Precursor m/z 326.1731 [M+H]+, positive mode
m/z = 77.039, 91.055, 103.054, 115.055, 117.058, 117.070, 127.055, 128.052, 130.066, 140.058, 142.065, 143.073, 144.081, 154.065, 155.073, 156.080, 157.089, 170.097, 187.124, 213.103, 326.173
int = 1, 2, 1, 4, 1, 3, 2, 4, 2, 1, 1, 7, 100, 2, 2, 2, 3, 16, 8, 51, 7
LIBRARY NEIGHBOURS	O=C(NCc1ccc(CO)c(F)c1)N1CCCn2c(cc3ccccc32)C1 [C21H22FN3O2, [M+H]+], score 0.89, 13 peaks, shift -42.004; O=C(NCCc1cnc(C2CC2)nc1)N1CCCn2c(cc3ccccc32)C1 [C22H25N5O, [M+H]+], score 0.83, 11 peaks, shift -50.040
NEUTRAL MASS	325.1651
CANDIDATE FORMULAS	C16H19N7O (+2.2 ppm), C12H27N3O5S (-4.1 ppm), C20H23NO3 (-6.1 ppm), C11H19F4N7 (+6.2 ppm); 33 CHNOPSFCl formulas within 10 ppm
FORMULA	C16H19N7O
PRECURSOR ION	C16H20N7O+
SMILES	Cn1nnc(CNC(=O)N2CCCn3c(cc4ccccc43)C2)n1
NAME	N-[(2-methyl-2H-1,2,3,4-tetrazol-5-yl)methyl]-1H,2H,3H,4H,5H-[1,4]diazepino[1,2-a]indole-2-carboxamide
INSTRUMENT	Bruker timsTOF Pro 2
COLLISION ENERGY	stepped 20/40/60 eV
CCS	172.7
